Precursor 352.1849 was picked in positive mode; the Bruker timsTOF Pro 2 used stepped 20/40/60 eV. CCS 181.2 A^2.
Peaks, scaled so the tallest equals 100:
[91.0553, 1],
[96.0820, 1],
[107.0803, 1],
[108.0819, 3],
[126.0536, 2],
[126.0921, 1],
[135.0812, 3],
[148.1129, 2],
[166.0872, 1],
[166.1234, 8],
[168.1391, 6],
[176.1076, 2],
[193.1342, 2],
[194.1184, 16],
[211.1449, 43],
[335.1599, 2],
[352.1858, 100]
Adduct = [M+H]+
Neutral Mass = 351.1770
Candidate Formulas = C15H24F3N3O3 (+1.8 ppm), C10H25N9O3S (-7.1 ppm), C13H24ClF2N7 (+7.5 ppm), C14H30N3O3PS (+8.8 ppm), C20H24F3NO (-9.6 ppm); 43 CHNOPSFCl formulas within 10 ppm
Formula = C15H24F3N3O3
Name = (2R,3S)-2-(1-{[methyl(2,2,2-trifluoroethyl)carbamoyl]methyl}piperidin-4-yl)oxolane-3-carboxamide
Smiles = CN(CC(F)(F)F)C(=O)CN1CCC(C2OCCC2C(N)=O)CC1
